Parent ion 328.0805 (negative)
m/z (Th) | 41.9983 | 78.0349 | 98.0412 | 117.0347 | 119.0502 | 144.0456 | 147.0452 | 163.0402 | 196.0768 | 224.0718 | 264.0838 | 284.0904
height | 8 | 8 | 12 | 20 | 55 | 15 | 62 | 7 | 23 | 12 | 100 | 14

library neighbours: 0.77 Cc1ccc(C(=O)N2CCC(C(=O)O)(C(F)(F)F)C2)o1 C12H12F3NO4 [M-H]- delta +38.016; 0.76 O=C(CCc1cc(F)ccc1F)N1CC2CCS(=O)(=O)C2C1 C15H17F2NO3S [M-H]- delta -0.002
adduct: [M-H]-
neutral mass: 329.0875
formula: C15H14F3NO4
fragments: 264.0838 C14H12F2NO2-, 147.0452 C9H7O2-, 119.0502 C8H7O-
diagnostic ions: 41.9983 = cyanate
smiles: O1CC(C(=O)N2CCC(C(=O)O)(C(F)(F)F)C2)c2ccccc21
instrument: Orbitrap ID-X, MSn scans merged into one pseudo-MS2
collision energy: NCE 15/20/40/60 merged
